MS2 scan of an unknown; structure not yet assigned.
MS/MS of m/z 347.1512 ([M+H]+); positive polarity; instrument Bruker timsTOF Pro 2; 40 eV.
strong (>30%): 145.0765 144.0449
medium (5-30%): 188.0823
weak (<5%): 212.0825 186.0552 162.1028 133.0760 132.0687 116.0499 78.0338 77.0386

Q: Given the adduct [M+H]+, what is the neutral mass? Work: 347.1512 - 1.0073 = 346.1439 Da.
Of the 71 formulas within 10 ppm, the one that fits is C20H18N4O2 (+2.7 ppm, RDBE 14).
Major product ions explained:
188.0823 C10H10N3O+, loss of C10H9NO
145.0765 C9H9N2+, loss of C11H10N2O2
144.0449 C9H6NO+, loss of C11H13N3O
116.0499 C8H6N+, loss of C12H13N3O2
77.0386 C6H5+, loss of C14H14N4O2; phenyl
Structural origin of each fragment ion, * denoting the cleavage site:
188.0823 *C(=O)NCCc1cn2ccccc2n1
145.0765 *CCc1cn2ccccc2n1
144.0449 *c1onc(-c2ccccc2)c1*
77.0386 *c1ccccc1
Everything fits Cc1onc(-c2ccccc2)c1C(=O)NCCc1cn2ccccc2n1, a C20H18N4O2 molecule.
